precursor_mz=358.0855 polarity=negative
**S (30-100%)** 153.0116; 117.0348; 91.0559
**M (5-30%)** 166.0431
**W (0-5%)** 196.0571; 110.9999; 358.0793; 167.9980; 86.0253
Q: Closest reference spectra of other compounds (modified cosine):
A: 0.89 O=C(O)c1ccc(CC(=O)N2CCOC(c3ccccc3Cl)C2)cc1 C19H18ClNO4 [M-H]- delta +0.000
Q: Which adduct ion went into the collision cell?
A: [M-H]-
Q: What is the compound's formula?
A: C19H18ClNO4
Q: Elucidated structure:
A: C(=O)(Cc1ccc(C(=O)O)cc1)N1CCOC(c2cccc(Cl)c2)C1
Q: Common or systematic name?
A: 4-{2-[2-(3-chlorophenyl)morpholin-4-yl]-2-oxoethyl}benzoic acid
Q: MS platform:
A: Bruker timsTOF Pro 2
Q: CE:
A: 40 eV
Q: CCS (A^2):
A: 186.3
